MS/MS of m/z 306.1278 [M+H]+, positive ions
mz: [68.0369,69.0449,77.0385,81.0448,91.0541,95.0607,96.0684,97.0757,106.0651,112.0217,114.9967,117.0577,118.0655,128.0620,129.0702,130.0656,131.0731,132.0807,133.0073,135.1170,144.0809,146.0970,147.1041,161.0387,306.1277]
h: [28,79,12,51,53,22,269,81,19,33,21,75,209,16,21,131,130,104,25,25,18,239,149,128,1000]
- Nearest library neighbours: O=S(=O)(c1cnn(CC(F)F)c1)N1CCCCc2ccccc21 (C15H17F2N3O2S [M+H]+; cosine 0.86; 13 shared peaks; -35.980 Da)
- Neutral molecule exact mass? 305.1198
- Formula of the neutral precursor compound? C15H19N3O2S
- Which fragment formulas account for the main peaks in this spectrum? 147.1041 C10H13N+; 146.0970 C10H12N+; 130.0656 C9H8N+; 118.0655 C8H8N+; 96.0684 C5H8N2+
- Functional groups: aniline nitrogen; sulfonamide; benzene ring; pyrazole
- Structure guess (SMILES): CCn1cc(S(=O)(=O)N2CCCCc3ccccc32)cn1
- MS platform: Bruker timsTOF Pro 2
- Which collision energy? 20/40/60 eV combined
- CCS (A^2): 171.1
